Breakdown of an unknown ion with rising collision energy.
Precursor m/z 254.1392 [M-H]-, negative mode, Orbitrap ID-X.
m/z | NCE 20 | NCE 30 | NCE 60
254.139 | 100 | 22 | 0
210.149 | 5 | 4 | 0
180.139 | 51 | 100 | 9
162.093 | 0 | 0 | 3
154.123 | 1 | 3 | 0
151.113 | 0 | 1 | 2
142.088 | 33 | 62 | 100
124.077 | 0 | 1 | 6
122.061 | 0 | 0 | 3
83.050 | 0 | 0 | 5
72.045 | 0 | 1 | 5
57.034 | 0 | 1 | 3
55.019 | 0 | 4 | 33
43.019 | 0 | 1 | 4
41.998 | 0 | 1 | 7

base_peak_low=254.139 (C13H20NO4-); base_peak_high=142.088 (C7H12NO2-)
Fragments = 180.139 C11H18NO-; 142.088 C7H12NO2-; 55.019 C3H3O-
Formula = C13H21NO4
Smiles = CC1CCCN(C(=O)C2CCCOC2)C1C(=O)O
